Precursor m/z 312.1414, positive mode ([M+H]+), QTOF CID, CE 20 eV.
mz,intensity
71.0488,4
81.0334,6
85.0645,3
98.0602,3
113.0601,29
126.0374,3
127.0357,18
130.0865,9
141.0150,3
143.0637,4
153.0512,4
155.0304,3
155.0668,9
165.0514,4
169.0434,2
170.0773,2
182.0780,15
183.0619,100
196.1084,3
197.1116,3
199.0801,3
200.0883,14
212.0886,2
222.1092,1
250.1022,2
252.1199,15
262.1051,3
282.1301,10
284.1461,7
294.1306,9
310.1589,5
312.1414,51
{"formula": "C16H19F2NO3", "smiles": "COC(=O)C(NC1CCOC1c1ccc(F)c(F)c1)C1CC1"}
